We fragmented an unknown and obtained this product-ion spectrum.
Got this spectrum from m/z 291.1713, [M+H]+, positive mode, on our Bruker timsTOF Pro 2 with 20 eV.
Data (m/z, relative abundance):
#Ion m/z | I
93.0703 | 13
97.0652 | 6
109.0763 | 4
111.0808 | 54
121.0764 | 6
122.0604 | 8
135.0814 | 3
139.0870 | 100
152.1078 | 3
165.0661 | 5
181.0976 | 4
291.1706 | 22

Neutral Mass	290.1630
Precursor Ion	C16H23N2O3+
Fragments	165.0661 C8H9N2O2+, 139.0870 C7H11N2O+, 122.0604 C7H8NO+, 121.0764 C7H9N2+, 111.0808 C7H11O+, 109.0763 C6H9N2+, 97.0652 C6H9O+, 93.0703 C7H9+
Formula	C16H22N2O3
Rdbe	7
Smiles	C=CC1OCCC1c1noc(CC2CCC3(CCC3)O2)n1
